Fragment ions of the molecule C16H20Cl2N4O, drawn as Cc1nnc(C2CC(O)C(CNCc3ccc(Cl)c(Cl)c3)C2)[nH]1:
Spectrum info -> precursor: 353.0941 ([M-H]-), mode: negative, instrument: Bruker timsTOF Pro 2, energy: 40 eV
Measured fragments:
M/Z;I;Ion
82.040;45;C3H4N3-
95.048;106;
106.040;31;C5H4N3-
108.057;163;C5H6N3-
110.074;107;C5H8N3-
121.065;55;
146.072;256;C8H8N3-
146.086;42;
148.088;435;C8H10N3-
150.103;27;C8H12N3-
160.089;309;C9H10N3-
162.104;999;C9H12N3-
176.083;538;C9H10N3O-
178.097;49;C9H12N3O-
270.076;30;
335.084;254;C16H17Cl2N4-
353.095;195;C16H19Cl2N4O-
